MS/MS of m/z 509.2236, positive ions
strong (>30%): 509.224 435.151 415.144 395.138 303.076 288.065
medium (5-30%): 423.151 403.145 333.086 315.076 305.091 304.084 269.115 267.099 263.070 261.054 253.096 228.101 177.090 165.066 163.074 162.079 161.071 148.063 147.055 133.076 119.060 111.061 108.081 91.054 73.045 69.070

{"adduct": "[M+H]+", "formula": "C24H31ClF2N6O2", "fragments": "435.151 C20H22ClF2N6O+, 415.144 C20H21ClFN6O+, 395.138 C20H20ClN6O+, 303.076 C13H12ClN6O+, 108.081 C7H10N+", "smiles": "CC1CN(c2ncc(Cl)c(Nc3ccc4c(c3)n(CCC(C)(C)O)c(=O)n4C)n2)CC(C)C1(F)F", "instrument": "Orbitrap ID-X, MSn scans merged into one pseudo-MS2", "collision_energy": "NCE 20/40/45/60 merged"}
